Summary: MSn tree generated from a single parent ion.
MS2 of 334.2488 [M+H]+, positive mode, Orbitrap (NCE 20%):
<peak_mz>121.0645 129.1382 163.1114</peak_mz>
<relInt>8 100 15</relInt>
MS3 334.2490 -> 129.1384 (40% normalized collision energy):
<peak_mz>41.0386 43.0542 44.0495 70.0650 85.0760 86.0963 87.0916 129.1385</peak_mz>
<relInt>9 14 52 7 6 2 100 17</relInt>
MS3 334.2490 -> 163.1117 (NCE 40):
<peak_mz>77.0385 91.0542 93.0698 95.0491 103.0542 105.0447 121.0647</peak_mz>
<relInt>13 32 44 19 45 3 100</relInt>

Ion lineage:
C19H32N3O2+ -(C12H15NO2)-> C7H17N2+
C19H32N3O2+ -(C8H17N3O)-> C11H15O+
Q: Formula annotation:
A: C19H31N3O2
Q: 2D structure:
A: CC(C)Oc1ccc(C(C)NC(=O)N2CCN(C(C)C)CC2)cc1
